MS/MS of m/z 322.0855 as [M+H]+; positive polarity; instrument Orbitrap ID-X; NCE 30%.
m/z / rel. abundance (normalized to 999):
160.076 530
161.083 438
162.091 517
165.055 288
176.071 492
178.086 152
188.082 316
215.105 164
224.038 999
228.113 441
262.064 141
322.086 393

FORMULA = C14H15N3O4S
SMILES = Cc1cc(NS(=O)(=O)c2ccc(N3CCCC3=O)cc2)no1
